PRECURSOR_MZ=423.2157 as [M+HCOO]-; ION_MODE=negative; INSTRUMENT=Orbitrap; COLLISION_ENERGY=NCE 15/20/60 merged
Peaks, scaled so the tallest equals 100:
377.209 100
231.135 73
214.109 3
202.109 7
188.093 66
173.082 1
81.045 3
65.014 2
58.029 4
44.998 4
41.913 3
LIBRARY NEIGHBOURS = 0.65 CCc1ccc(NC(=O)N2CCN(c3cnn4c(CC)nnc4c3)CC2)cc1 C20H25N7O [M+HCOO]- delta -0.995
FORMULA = C21H26N6O
FRAGMENTS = 377.209 C21H25N6O-; 231.135 C11H15N6-; 58.029 C2H4NO-
SMILES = Cc1nc(NCCNC(=O)CCCc2ccccc2)cc(-n2ccnc2C)n1
